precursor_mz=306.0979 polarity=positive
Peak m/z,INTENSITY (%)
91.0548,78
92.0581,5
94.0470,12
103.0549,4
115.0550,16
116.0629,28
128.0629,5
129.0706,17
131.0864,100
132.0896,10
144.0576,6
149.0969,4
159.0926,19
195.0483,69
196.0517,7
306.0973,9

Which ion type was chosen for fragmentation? [M+H]+
Calc. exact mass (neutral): 305.0897
Formula: C13H17F2NO3S
Assigned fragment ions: 94.0470 C3H6F2N+
What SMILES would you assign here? O=S(=O)(NCC(F)(F)CO)c1ccc2c(c1)CCCC2
Instrument: Bruker timsTOF Pro 2
Energy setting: 20/40/60 eV combined
CCS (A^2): 167.6
